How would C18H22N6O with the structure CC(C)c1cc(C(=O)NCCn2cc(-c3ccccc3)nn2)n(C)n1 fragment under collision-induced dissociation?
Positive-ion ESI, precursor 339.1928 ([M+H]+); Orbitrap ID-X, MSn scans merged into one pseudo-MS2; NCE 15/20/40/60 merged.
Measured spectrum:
54.034 6 C3H4N+
81.045 9 C4H5N2+
108.068 7 C6H8N2+
109.040 13 C5H5N2O+
137.107 4
151.087 44 C8H11N2O+
152.082 25 C7H10N3O+
194.129 100 C10H16N3O+
